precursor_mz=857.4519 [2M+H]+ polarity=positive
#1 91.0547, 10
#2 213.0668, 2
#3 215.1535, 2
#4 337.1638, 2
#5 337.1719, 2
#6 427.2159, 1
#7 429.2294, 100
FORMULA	C26H28N4O2
FRAGMENTS	429.2294 C26H29N4O2+, 91.0547 C7H7+
NAME	6-{7-benzyl-2,7-diazaspiro[4.4]nonane-2-carbonyl}-1H,2H,3H,9H-pyrrolo[2,1-b]quinazolin-9-one
SMILES	O=C(c1ccc2c(=O)n3c(nc2c1)CCC3)N1CCC2(CCN(Cc3ccccc3)C2)C1
INSTRUMENT	Bruker timsTOF Pro 2
COLLISION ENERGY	60 eV
CCS	286.2
